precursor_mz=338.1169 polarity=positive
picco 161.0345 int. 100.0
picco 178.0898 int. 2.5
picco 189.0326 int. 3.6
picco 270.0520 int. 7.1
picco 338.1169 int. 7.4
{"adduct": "[M+H]+", "neutral_mass": "337.1096", "candidate_formulas": "C15H19N3O4S (0.0 ppm), C12H23ClF3NO2S (+1.8 ppm), C23H15NO2 (-1.9 ppm), C11H23F3NO3PS (+2.3 ppm), C15H17ClFN5O (-2.8 ppm); 37 CHNOPSFCl formulas within 5 ppm", "formula": "C15H19N3O4S", "fragments": "161.0345 C8H5N2O2+", "smiles": "CS(=O)(=O)C1CCCN(C(=O)c2ccc3[nH]c(=O)[nH]c3c2)CC1", "instrument": "Orbitrap ID-X", "collision_energy": "NCE 20"}
